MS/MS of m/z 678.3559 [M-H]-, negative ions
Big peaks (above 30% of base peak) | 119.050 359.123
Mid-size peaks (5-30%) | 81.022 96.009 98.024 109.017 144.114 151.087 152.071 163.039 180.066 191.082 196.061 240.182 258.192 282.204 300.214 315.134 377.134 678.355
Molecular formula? C30H49N9O9. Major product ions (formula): 300.214 C12H26N7O2-; 180.066 C9H10NO3-; 119.050 C8H7O-. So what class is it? Amino acids, peptides, and analogues. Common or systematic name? Thymopentin. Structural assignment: CC(C)C(NC(=O)C(CC(=O)O)NC(=O)C(CCCCN)NC(=O)C(N)CCCN=C(N)N)C(=O)NC(Cc1ccc(O)cc1)C(=O)O. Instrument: Orbitrap ID-X, MSn scans merged into one pseudo-MS2. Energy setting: merged NCE 20/30/40/60.
